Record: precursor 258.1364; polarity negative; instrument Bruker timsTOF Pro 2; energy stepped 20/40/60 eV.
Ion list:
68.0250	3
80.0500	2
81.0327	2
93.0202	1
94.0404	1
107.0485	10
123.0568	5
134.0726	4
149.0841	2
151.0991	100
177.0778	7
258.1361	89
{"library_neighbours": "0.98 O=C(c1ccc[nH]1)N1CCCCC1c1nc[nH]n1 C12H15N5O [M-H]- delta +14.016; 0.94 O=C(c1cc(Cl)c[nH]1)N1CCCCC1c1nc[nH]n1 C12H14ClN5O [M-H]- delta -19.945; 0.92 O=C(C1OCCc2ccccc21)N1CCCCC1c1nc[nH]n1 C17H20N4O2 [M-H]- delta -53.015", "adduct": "[M-H]-", "neutral_mass": "259.1433", "formula": "C13H17N5O", "smiles": "Cc1cc[nH]c1C(=O)N1CCCCC1c1nc[nH]n1"}
